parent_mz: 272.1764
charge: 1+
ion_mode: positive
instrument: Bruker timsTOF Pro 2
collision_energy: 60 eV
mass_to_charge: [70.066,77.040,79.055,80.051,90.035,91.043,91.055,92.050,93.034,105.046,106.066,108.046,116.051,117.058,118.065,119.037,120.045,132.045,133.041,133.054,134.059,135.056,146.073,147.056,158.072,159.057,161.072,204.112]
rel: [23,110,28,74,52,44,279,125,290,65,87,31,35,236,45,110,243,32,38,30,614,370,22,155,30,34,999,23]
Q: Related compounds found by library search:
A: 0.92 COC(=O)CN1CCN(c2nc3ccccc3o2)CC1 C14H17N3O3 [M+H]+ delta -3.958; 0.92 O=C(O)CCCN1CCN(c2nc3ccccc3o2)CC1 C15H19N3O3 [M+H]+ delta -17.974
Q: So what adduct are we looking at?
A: [M+H]+
Q: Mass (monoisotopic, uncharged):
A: 271.1685
Q: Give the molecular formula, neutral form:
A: C16H21N3O
Q: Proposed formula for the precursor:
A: C16H22N3O+
Q: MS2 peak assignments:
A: 161.072 C9H9N2O+; 147.056 C8H7N2O+; 135.056 C7H7N2O+; 120.045 C7H6NO+; 119.037 C7H5NO+; 92.050 C6H6N+; 91.055 C7H7+; 77.040 C6H5+
Q: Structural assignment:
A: c1ccc2oc(N3CCN(C4CCCC4)CC3)nc2c1
Q: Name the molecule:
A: 2-(4-cyclopentylpiperazin-1-yl)-1,3-benzoxazole
